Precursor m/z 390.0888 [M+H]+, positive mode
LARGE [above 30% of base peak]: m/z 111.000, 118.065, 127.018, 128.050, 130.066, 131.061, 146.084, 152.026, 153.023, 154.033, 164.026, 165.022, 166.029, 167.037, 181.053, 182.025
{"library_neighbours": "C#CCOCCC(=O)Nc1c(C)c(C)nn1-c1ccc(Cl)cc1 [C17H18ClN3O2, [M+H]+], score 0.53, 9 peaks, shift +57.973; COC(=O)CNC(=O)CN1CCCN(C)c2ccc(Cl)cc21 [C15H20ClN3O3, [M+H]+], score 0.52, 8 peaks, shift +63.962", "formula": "C18H17Cl2N5O", "precursor_ion": "C18H18Cl2N5O+", "fragments": "167.037 C8H8ClN2+, 152.026 C8H7ClN+, 146.084 C9H10N2+, 131.061 C8H7N2+, 111.000 C6H4Cl+", "smiles": "Cc1c(C(=O)Nc2cccc(Cl)c2N(C)C)nnn1-c1ccccc1Cl", "instrument": "Bruker timsTOF Pro 2", "collision_energy": "60 eV", "ccs": "191.6"}
